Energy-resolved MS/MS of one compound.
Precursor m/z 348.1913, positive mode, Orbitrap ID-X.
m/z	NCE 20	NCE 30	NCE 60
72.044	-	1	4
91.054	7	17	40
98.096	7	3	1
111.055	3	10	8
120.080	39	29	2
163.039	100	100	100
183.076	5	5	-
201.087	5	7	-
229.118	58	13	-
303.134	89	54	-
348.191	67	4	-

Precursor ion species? [M+H]+
Label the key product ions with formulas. 303.134 C16H19N2O4+; 163.039 C9H7O3+; 120.080 C8H10N+; 91.054 C7H7+
So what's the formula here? C18H25N3O4
Compound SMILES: c1ccc(C(=O)NCC2CCN(C(=O)N(C)C)CC2)c2c1OCCO2
